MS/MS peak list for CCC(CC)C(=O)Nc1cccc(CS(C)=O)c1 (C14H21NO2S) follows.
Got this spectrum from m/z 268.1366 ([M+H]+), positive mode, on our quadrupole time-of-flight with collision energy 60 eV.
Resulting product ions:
strong (>30%): 77.039 [C6H5+] 79.055 [C6H7+] 91.055 [C7H7+] 106.066 [C7H8N+]
medium (5-30%): 89.039 [C7H5+] 105.071 115.054 117.071 129.071
weak (<5%): 78.035 [C5H4N+] 80.049 [C5H6N+] 93.057 [C6H7N+] 108.081 [C7H10N+] 116.062 117.059 [C8H7N+] 132.082 [C9H10N+] 146.096 [C10H12N+] 160.076 [C10H10NO+]
Ion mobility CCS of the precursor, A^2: 159.8
